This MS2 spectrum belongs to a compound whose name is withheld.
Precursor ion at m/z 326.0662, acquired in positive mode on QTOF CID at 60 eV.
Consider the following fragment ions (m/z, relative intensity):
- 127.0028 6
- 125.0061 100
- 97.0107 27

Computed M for [M+H]+: 326.0662 - 1.0073 = 325.0589
Mass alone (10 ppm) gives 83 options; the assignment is C15H13F2NO3S, error +1.5 ppm, RDBE 9.
The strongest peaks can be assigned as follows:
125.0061 C6H5OS+, loss of C9H9F2NO2
97.0107 C5H5S+, loss of C10H9F2NO3
Putative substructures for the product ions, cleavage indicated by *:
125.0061 *C(=O)c1sccc1C
97.0107 *c1sccc1C
The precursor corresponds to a C15H13F2NO3S species with structure COC(=O)C(NC(=O)c1sccc1C)c1cc(F)ccc1F.
This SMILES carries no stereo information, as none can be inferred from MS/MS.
